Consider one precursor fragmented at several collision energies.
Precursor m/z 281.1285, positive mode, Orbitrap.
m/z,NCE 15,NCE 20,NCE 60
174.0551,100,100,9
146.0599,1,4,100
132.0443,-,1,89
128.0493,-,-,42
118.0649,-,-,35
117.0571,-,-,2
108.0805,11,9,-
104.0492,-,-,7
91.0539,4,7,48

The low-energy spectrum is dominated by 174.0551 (C10H8NO2+), the high-energy spectrum by 146.0599 (C9H8NO+).
{"adduct": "[M+H]+", "fragments": "174.0551 C10H8NO2+, 146.0599 C9H8NO+, 128.0493 C9H6N+, 118.0649 C8H8N+, 108.0805 C7H10N+, 91.0539 C7H7+", "formula": "C17H16N2O2", "class": "Indolyl carboxylic acids and derivatives", "smiles": "O=C(O)C(NCc1ccccc1)c1c[nH]c2ccccc12"}
